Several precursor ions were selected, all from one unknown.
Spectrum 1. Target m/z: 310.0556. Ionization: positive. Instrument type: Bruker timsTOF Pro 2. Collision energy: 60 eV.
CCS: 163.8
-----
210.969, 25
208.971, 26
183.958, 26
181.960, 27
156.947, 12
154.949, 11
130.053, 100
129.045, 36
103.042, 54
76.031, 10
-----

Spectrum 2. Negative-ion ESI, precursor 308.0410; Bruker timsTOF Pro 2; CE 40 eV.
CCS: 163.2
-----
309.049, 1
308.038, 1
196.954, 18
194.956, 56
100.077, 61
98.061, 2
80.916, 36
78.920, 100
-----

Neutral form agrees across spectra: 309.0483 from 310.0556 as [M+H]+; 309.0483 from 308.0410 as [M-H]-.
Question: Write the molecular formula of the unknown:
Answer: C13H16BrN3O
Question: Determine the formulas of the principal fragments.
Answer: from the [M-H]- precursor, 194.956 C7H4BrN2-; 100.077 C5H10NO-; 78.920 Br-
Question: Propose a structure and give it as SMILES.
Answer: CNC(=O)C(C)(C)CNc1ccc(Br)cc1C#N
